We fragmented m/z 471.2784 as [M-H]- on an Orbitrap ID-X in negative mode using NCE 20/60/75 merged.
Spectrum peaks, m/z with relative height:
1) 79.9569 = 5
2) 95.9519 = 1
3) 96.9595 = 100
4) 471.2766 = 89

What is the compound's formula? C25H44O6S. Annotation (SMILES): CCC1C(O)C2C3CCC(C(C)CCOS(=O)(=O)O)C3(C)CCC2C2(C)CCC(O)CC12.
